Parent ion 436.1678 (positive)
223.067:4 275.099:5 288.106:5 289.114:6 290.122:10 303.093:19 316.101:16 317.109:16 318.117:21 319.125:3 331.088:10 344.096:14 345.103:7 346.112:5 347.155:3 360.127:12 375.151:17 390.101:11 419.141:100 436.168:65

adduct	[M+H]+
neutral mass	435.1594
formula	C24H22FN3O4
class	Alkaloids and derivatives > Camptothecins
smiles	CCC1(O)C(=O)OCc2c1cc1n(c2=O)Cc2c-1nc1cc(F)c(C)c3c1c2C(N)CC3
name	Exatecan
instrument	Orbitrap ID-X
collision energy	stepped or merged NCE 20/30/60
